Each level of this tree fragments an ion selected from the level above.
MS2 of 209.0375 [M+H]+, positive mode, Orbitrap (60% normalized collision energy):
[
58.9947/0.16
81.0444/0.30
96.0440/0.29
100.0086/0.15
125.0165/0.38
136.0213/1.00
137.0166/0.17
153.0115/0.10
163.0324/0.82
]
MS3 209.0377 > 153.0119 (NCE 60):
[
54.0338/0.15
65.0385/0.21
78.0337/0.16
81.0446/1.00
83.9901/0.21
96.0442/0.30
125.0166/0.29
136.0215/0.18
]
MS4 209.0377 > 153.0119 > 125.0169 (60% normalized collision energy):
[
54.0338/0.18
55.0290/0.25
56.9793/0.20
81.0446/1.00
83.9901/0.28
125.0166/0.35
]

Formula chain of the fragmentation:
C9H9N2O2S+ -(C3H4O)-> C6H5N2OS+ -(CO)-> C5H5N2S+
formula: C9H8N2O2S
smiles: O=C(O)c1c(C2CC2)nc2sccn12
name: 6-cyclopropylimidazo[2,1-b][1,3]thiazole-5-carboxylic acid
